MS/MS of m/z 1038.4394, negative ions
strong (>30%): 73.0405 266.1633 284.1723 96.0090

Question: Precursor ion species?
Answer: [M+HCOO]-
Question: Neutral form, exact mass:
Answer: 993.4412
Question: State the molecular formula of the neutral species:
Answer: C43H67N11O12S2
Question: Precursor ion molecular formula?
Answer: C44H68N11O14S2-
Question: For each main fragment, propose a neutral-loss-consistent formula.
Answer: 73.0405 C2H5N2O-
Question: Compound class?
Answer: Carboxylic acids and derivatives / Amino acids, peptides, and analogues
Question: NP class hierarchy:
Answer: Amino acids and Peptides > Oligopeptides
Question: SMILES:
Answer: CCOc1ccc(CC2NC(=O)CCSSCC(C(=O)N3CCCC3C(=O)NC(CCCN)C(=O)NCC(N)=O)NC(=O)C(CC(N)=O)NC(=O)C(C(C)O)NC(=O)C(C(C)CC)NC2=O)cc1
Question: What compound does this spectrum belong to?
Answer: Atosiban
Question: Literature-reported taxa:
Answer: Taiwanofungus camphoratus
Question: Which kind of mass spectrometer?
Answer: Orbitrap ID-X
Question: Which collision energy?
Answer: NCE 60
